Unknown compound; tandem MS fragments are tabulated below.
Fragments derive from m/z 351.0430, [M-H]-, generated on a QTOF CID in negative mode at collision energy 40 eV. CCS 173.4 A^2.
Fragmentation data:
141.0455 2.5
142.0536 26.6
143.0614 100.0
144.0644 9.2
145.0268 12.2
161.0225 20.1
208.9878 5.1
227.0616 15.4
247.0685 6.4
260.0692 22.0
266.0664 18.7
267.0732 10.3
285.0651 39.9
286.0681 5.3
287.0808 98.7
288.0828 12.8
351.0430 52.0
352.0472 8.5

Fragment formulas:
145.0268 C7H4F3-, 143.0614 C9H7N2-, 142.0536 C9H6N2-
Which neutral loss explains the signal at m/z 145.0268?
C9H6N2O2S
Proposed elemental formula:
C16H11F3N2O2S
Functional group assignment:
aniline nitrogen, sulfonamide, benzene ring, pyridine, trifluoromethyl
Elucidated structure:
O=S(=O)(Nc1ccc2ncccc2c1)c1cccc(C(F)(F)F)c1
